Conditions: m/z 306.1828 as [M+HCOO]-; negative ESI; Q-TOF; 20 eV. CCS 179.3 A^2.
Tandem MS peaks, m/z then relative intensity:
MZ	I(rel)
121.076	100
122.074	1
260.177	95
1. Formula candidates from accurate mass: C15H23N3O (+1.9 ppm), C12H24FN3O2 (-2.5 ppm), C13H28NO2P (-4.5 ppm), C14H28ClNO (-5.1 ppm), C8H20FN9 (+7.8 ppm)
2. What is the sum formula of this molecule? C15H23N3O
3. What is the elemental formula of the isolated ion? C16H24N3O3-
4. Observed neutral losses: CH2O2 (formic acid from the adduct) to 260.177
5. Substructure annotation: urea; pyridine
6. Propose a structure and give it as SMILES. Cc1ccc(NC(=O)NC(C)(C)C2CCC2)c(C)n1
